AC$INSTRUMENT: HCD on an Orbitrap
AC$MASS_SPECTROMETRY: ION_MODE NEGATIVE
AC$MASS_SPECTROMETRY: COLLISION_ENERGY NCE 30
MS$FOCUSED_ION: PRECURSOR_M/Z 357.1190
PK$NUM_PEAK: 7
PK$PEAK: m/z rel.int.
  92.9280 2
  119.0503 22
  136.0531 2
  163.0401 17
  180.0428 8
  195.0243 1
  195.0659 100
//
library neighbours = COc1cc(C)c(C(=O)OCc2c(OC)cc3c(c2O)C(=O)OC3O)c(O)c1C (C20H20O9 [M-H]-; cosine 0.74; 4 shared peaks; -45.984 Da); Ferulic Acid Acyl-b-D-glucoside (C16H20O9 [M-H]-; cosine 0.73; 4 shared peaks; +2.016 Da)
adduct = [M-H]-
formula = C16H22O9
fragments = 195.0659 C10H11O4-; 180.0428 C9H8O4-; 163.0401 C9H7O3-; 119.0503 C8H7O-
neutral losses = C6H10O5 (an anhydrohexose) to 195.0659
class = Organooxygen compounds / Carbohydrates and carbohydrate conjugates
groups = carboxylic acid, alcohol, methoxy, glycoside, benzene ring
smiles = COc1c(CCC(=O)O)cccc1OC1OC(CO)C(O)C(O)C1O
